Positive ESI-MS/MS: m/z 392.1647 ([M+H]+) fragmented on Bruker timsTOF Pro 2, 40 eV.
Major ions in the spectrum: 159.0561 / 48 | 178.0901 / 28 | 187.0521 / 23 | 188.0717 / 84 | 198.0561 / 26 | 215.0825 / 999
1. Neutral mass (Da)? 391.1566
2. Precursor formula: C19H26N3O4S+
3. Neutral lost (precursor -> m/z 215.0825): C7H15NO2S
4. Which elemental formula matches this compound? C19H25N3O4S
5. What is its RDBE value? 9
6. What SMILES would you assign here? CCS(=O)(=O)C1CCN(Cc2c[nH]nc2-c2ccc3c(c2)OCCO3)CC1
7. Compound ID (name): 1-{[3-(2,3-dihydro-1,4-benzodioxin-6-yl)-1H-pyrazol-4-yl]methyl}-4-(ethanesulfonyl)piperidine
